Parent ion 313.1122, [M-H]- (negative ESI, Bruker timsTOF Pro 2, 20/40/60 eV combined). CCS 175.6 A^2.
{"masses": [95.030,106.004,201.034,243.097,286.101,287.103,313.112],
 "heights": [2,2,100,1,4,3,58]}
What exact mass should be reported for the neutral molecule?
314.1179
Which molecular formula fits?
C16H15FN4O2
Proposed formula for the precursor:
C16H14FN4O2-
Best-matching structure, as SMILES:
C1(C(N)=O)CCN(c2oc(-c3ccc(F)cc3)nc2C#N)CC1
